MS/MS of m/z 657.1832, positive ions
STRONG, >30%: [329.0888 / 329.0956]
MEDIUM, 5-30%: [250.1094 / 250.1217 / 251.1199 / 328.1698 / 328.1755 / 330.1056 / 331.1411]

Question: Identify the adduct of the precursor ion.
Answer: [2M+H]+
Question: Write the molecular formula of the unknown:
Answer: C17H16N2O3S
Question: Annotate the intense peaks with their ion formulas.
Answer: 329.0956 C17H17N2O3S+
Question: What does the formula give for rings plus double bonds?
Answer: 11
Question: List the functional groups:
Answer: amide; sulfone; benzene ring; indole
Question: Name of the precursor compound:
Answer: N-(1H-indol-5-yl)-4-(methanesulfonylmethyl)benzamide
Question: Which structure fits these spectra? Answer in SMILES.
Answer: CS(=O)(=O)Cc1ccc(C(=O)Nc2ccc3[nH]ccc3c2)cc1
Question: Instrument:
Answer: Bruker timsTOF Pro 2
Question: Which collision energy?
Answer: stepped 20/40/60 eV
Question: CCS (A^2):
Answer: 237.5
